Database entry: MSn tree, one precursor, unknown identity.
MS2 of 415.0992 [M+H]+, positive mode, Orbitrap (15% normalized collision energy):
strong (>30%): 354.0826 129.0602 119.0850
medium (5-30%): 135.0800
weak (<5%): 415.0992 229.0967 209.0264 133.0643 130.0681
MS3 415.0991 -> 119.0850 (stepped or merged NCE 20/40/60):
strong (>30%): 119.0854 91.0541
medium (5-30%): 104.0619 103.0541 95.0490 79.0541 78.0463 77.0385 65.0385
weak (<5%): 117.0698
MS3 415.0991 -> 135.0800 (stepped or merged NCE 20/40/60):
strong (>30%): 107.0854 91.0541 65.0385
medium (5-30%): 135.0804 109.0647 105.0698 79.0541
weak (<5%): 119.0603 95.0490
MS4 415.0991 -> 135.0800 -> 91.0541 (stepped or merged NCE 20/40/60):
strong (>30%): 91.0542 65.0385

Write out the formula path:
C17H23N2O6S2+ -(C8H12N2O6S2)-> C9H11+
C17H23N2O6S2+ -(C8H12N2O5S2)-> C9H11O+ -(C2H4O)-> C7H7+
Give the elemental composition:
C17H22N2O6S2
Chemical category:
Benzenoids / Benzene and substituted derivatives
Chemical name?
Apratastat
Connectivity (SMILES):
CC1(C)SCCN(S(=O)(=O)c2ccc(OCC#CCO)cc2)C1C(=O)NO
